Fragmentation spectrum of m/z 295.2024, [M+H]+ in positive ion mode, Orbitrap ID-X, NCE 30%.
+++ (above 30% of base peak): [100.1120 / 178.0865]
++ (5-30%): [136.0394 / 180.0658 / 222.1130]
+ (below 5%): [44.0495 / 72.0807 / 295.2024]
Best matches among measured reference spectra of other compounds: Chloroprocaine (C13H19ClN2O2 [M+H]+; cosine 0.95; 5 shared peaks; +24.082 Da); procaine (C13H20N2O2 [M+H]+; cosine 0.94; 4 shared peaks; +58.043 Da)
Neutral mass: 294.1943
From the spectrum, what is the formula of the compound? C16H26N2O3
Give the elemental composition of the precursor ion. C16H27N2O3+
Compound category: Benzenoids > Benzene and substituted derivatives > Benzoic acids and derivatives
Please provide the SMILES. CCCOc1ccc(C(=O)OCCN(CC)CC)cc1N
Can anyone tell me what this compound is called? proparacaine
